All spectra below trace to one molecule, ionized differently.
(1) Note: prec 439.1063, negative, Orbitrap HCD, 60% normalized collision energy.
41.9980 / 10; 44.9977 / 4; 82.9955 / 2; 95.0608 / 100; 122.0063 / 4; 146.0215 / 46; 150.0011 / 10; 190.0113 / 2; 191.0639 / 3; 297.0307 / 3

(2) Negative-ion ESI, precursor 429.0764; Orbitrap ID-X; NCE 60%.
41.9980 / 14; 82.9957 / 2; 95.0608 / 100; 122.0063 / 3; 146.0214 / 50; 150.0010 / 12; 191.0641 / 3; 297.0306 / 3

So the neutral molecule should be 394.1081 from 439.1063 as [M+HCOO]-, 394.1070 from 429.0764 as [M+Cl]-.
What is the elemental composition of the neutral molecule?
C18H17F3N4OS
Interpreted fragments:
from the [M+HCOO]- precursor, 95.0608 C5H7N2-, 41.9980 CNO-
Elucidated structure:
Cc1cc(C)n(C(CNC(=O)c2ccc(C(F)(F)F)nc2)c2ccsc2)n1
